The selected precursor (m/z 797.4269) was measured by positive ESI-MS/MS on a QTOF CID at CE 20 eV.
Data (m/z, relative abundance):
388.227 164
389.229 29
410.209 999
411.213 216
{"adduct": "[2M+Na]+", "neutral_mass": "387.2192", "formula": "C18H33N3O4S", "rdbe": "4"}
